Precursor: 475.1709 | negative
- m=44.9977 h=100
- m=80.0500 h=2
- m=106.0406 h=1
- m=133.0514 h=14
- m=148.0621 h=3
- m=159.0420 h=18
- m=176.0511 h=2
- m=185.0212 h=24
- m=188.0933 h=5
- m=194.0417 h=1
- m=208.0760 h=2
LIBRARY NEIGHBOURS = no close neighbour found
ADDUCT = [M+HCOO]-
FORMULA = C21H21F3N6O
PRECURSOR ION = C22H22F3N6O3-
GROUPS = amide, benzene ring, pyrrolidine, trifluoromethyl
SMILES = Cc1nnc2ccc(N3CC4CN(C(=O)Cc5cccc(C(F)(F)F)c5)CC4C3)nn12
INSTRUMENT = Orbitrap ID-X
COLLISION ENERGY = NCE 60%
